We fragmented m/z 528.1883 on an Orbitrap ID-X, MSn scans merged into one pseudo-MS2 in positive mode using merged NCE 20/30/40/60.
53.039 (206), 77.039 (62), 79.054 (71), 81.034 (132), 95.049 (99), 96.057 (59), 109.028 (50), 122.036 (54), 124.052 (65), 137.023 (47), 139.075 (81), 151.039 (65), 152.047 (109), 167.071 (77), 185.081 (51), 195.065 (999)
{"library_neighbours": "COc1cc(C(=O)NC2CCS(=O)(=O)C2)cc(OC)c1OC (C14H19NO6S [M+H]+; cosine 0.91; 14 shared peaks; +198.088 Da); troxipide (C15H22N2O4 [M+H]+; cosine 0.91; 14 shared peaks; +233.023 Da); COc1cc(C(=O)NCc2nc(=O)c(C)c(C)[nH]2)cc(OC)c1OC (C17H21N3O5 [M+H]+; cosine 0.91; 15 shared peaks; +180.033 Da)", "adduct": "[M+H]+", "candidate_formulas": "C17H30FN7O9S (+0.1 ppm), C14H31F2N7O10S (-2.1 ppm), C27H29NO10 (+3.6 ppm); 204 CHNOPSFCl formulas within 5 ppm", "formula": "C27H29NO10", "precursor_ion": "C27H30NO10+", "fragments": "195.065 C10H11O4+; 167.071 C9H11O3+; 152.047 C8H8O3+; 139.075 C8H11O2+; 124.052 C7H8O2+", "diagnostic_ions": "77.039 = phenyl", "rdbe": "14", "class": "Benzoic acids and derivatives", "name": "Pirozadil", "smiles": "COc1cc(C(=O)OCc2cccc(COC(=O)c3cc(OC)c(OC)c(OC)c3)n2)cc(OC)c1OC"}
